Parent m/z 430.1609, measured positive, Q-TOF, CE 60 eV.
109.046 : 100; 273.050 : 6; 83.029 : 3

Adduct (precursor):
[M+H]+
Theoretical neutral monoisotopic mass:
429.1522
Candidate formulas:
C22H24FN3O3S (+3.2 ppm), C19H28FN3O3S2 (-4.6 ppm), C15H25F2N3O9 (-5.3 ppm), C10H21F6N9OS (+9.8 ppm); 172 CHNOPSFCl formulas within 10 ppm
So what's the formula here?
C22H24FN3O3S
Can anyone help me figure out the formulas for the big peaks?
273.050 C14H10FN2OS+, 109.046 C7H6F+
functional_groups:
ester, amide, benzene ring, piperidine, thiophene, pyrazole, aryl fluoride
Best-matching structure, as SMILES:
CCOC(=O)C1CCCN(C(=O)c2cc3c(C)nn(Cc4ccc(F)cc4)c3s2)C1
